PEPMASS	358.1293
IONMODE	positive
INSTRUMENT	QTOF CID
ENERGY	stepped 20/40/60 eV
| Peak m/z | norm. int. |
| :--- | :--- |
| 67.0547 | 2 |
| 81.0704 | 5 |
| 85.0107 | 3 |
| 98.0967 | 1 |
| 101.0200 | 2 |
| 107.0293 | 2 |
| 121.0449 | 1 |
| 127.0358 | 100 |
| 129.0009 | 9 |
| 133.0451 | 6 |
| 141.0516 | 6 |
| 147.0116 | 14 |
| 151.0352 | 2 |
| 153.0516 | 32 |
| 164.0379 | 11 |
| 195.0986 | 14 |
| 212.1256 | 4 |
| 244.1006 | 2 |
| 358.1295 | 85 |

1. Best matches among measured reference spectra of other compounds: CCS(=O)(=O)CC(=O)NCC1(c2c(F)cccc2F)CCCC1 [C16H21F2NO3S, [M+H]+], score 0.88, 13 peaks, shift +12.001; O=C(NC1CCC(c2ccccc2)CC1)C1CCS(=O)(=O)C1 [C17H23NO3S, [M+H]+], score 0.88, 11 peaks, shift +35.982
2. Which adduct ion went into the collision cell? [M+H]+
3. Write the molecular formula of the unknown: C17H21F2NO3S
4. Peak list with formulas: 195.0986 C12H13F2+; 164.0379 C5H10NO3S+; 153.0516 C9H7F2+; 147.0116 C5H7O3S+; 127.0358 C7H5F2+
5. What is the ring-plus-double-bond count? 7
6. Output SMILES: O=C(NCC1(c2c(F)cccc2F)CCCC1)C1CCS(=O)(=O)C1
